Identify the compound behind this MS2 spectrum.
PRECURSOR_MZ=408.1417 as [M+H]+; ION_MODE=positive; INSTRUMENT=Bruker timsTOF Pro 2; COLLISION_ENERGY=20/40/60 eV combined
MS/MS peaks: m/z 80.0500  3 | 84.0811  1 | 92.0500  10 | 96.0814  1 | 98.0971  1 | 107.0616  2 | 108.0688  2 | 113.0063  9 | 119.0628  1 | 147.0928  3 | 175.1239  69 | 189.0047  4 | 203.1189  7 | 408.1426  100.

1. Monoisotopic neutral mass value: 407.1337
2. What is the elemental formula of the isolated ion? C19H26N3O3S2+
3. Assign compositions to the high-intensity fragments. 203.1189 C12H15N2O+; 189.0047 C7H9O2S2+; 175.1239 C11H15N2+; 92.0500 C6H6N+
4. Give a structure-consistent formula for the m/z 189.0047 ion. C7H9O2S2+
5. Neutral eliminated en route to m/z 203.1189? C7H11NO2S2
6. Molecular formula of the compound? C19H25N3O3S2
7. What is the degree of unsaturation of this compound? 9
8. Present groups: amide, sulfone, tertiary amine, pyridine, piperidine, thiophene
9. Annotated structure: CCS(=O)(=O)c1ccc(CNC(=O)C2CCCCN2Cc2ccncc2)s1
